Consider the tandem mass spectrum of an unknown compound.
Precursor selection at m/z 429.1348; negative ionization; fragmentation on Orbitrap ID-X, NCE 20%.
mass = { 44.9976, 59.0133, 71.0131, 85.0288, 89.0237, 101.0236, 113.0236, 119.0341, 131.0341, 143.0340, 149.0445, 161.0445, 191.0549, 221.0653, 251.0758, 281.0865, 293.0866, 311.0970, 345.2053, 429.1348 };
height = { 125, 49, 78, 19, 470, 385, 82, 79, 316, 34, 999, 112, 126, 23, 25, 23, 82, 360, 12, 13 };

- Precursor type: [M+HCOO]-
- Molecular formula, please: C13H24N2O11
- Compound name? Macrozamin
- Any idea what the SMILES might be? C[N+]([O-])=NCOC1OC(COC2OCC(O)C(O)C2O)C(O)C(O)C1O
- Top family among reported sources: Zamiaceae
